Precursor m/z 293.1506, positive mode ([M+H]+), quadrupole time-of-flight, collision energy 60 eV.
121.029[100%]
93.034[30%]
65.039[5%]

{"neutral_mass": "292.1423", "formula": "C15H20N2O4", "fragments": "121.029 C7H5O2+, 93.034 C6H5O+, 65.039 C5H5+", "groups": "amide, benzene ring", "smiles": "CC1COCCN(C(=O)c2ccccc2OCC(N)=O)C1", "name": "2-[2-(6-methyl-1,4-oxazepane-4-carbonyl)phenoxy]acetamide"}
